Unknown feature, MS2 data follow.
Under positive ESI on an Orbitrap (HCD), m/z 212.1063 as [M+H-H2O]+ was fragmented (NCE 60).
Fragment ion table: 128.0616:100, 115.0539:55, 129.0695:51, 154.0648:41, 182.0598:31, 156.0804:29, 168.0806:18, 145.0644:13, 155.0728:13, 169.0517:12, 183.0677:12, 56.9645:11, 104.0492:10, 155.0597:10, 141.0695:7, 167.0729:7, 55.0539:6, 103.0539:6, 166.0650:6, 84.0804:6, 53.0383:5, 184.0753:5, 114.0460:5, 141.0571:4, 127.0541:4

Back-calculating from [M+H-H2O]+, 212.1063 + 17.0033 yields a neutral mass of 229.1096 Da.
6 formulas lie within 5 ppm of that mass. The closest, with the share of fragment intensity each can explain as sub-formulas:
C14H15NO2 -3.0 ppm, 96%
C5H17FN5O2P -3.5 ppm, 72%
C7H12FN7O +3.7 ppm, 82%
C6H17ClFN5O -4.3 ppm, 19%
Since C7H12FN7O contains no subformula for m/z 182.0598, and C14H15NO2 yields C12H8NO+, the latter is preferred.
Assigned: C14H15NO2; ppm error -3.0; rings + double bonds 8.
Candidate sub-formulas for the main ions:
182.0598 C12H8NO+, loss of C2H6
168.0806 C12H10N+, loss of C2H4O
156.0804 C11H10N+, loss of C3H4O
155.0728 C11H9N+, loss of C3H5O
154.0648 C11H8N+, loss of C3H6O
Explained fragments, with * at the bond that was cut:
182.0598 *C(=O)c1c(-c2ccccc2)cn(*)c1C
156.0804 *c1c(-c2ccccc2)cn(*)c1C
155.0728 *c1c(-c2ccccc2)cn(*)c1C
154.0648 *c1c(-c2ccccc2)cn(*)c1C
Record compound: 1-Ethyl-2-methyl-4-phenyl-1H-pyrrole-3-carboxylic acid [C14H15NO2] CCn1cc(-c2ccccc2)c(C(=O)O)c1C
